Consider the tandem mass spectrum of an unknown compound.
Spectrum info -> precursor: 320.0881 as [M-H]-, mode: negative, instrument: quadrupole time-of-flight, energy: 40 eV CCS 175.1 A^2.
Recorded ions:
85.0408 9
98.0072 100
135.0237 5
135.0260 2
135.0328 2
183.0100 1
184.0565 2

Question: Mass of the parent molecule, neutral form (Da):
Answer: 321.0947
Question: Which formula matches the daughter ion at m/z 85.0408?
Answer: C3H5N2O-
Question: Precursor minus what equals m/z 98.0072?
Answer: C11H11FN2O2
Question: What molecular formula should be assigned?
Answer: C15H16FN3O2S
Question: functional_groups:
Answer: amide; benzene ring; thiazole; aryl fluoride
Question: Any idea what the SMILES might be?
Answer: C(CNC(=O)Cc1ccc(F)cc1)NC(=O)c1cnc(C)s1
Question: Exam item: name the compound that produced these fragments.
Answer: 2-(4-fluorophenyl)-N-{2-[(2-methyl-1,3-thiazol-5-yl)formamido]ethyl}acetamide
